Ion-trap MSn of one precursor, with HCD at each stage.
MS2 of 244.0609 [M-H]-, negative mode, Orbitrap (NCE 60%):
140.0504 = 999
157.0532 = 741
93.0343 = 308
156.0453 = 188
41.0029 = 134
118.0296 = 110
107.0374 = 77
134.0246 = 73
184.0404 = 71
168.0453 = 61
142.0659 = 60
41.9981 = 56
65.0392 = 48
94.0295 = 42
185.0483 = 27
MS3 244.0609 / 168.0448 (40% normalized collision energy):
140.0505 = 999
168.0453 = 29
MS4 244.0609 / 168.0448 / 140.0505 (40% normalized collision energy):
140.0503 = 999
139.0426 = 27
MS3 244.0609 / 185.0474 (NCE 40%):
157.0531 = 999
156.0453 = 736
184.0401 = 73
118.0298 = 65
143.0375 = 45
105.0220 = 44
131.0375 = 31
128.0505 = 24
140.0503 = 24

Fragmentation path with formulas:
C13H10NO4-, minus C2H4O3 gives C11H6NO-, minus CO gives C10H6N-
C13H10NO4-, minus C2H3O2 gives C11H7NO2-
formula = C13H11NO4
smiles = COc1ccccc1-n1cc(C(=O)O)ccc1=O
